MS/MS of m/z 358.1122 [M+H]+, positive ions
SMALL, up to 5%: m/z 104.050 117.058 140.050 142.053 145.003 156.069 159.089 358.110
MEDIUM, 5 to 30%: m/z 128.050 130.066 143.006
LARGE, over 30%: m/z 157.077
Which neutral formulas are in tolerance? C19H17ClFN3O (+1.4 ppm), C22H16ClN3 (+4.6 ppm), C12H14ClF2N9 (+5.7 ppm), C15H23Cl2F2NO2 (-6.9 ppm); 93 CHNOPSFCl formulas within 10 ppm. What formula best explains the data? C19H17ClFN3O. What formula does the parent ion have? C19H18ClFN3O+. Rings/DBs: 12. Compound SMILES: CN(Cc1cnn(-c2ccccc2)c1)C(=O)Cc1c(F)cccc1Cl. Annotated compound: 2-(2-chloro-6-fluorophenyl)-N-methyl-N-[(1-phenyl-1H-pyrazol-4-yl)methyl]acetamide. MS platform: Bruker timsTOF Pro 2. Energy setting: 40 eV. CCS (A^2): 182.7.
